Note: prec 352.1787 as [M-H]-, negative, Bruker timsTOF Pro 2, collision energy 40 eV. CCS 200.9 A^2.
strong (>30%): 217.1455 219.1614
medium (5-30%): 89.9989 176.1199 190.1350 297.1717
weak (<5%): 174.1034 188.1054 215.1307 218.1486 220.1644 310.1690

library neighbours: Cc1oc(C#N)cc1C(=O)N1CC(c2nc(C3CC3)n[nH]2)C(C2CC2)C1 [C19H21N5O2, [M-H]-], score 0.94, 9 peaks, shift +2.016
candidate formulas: C19H23N5O2 (+2.3 ppm), C15H28FNO7 (+2.8 ppm), C15H31NO6S (-3.5 ppm), C16H33ClNO3P (-7.6 ppm), C16H24F5N3 (-8.7 ppm); 34 CHNOPSFCl formulas within 10 ppm
formula: C19H23N5O2
smiles: Cc1oc(C#N)cc1C(=O)N1CC(c2nc(C(C)C)n[nH]2)C(C2CC2)C1
